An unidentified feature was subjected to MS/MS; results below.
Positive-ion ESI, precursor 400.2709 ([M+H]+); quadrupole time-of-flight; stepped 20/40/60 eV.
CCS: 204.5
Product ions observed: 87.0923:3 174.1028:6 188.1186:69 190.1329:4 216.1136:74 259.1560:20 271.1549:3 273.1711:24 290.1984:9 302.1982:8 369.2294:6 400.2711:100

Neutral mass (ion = [M+H]+): 400.2709 - 1.0073 = 399.2636 Da.
Mass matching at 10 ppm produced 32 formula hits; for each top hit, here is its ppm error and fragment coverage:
C13H35FN9O2P +0.2 ppm, 86%
C22H33N5O2 +0.5 ppm, 100%
C20H32F3N5 +6.6 ppm, 100%
C22H33N5O2 and C20H32F3N5 tie on the fragments. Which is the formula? C22H33N5O2 (+0.5 ppm, RDBE 9).
Product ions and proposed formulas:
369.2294 C21H29N4O2+, loss of methylamine (CH5N)
302.1982 C16H24N5O+, loss of C6H10O
290.1984 C15H24N5O+, loss of C7H10O
273.1711 C15H21N4O+, loss of C7H13NO
259.1560 C14H19N4O+, loss of C8H15NO
216.1136 C12H14N3O+, loss of C10H20N2O
190.1329 C11H16N3+, loss of C11H18N2O2
188.1186 C11H14N3+, loss of C11H20N2O2
174.1028 C10H12N3+, loss of C12H22N2O2
Substructures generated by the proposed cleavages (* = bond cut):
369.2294 *CCN(CCC1(*)CCOCC1)C(=O)Cc1c(C)nc2c(c(C)nn2C)c1C
302.1982 *CN(CCN(*)C)C(=O)Cc1c(C)nc2c(c(C)nn2C)c1C
290.1984 *N(C)CCN(*)C(=O)Cc1c(C)nc2c(c(C)nn2C)c1C
216.1136 *C(=O)Cc1c(C)nc2c(c(C)nn2C)c1C
With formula C22H33N5O2, the structure that explains the spectrum is Cc1nc2c(c(C)nn2C)c(C)c1CC(=O)N1CCN(C)C2(CCOCC2)CC1.
